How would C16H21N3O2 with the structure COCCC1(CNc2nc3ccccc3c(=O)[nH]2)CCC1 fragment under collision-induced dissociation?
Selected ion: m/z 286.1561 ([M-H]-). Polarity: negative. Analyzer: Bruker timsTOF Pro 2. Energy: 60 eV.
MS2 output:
107.061 : 1.00; 116.038 : 0.08; 117.045 : 0.15; 135.091 : 0.05; 172.052 : 0.05; 198.067 : 0.13; 224.083 : 0.05; 226.099 : 0.08
